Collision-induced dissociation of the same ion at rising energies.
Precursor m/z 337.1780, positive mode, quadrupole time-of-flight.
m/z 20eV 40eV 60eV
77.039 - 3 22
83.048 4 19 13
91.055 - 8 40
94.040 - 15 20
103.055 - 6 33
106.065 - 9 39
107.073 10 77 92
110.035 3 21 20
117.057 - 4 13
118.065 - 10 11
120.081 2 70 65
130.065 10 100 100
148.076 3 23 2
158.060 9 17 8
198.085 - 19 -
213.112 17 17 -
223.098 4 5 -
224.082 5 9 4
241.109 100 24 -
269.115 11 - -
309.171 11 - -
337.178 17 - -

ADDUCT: [M+H]+
FRAGMENTS: 269.115 C13H13N6O+, 120.081 C8H10N+, 118.065 C8H8N+, 117.057 C8H7N+, 110.035 C4H4N3O+, 107.073 C7H9N+, 106.065 C7H8N+, 94.040 C4H4N3+
FORMULA: C18H20N6O
SMILES: Cc1cccc(-n2cc(C(=O)Nc3ccnn3C3CCCC3)nn2)c1
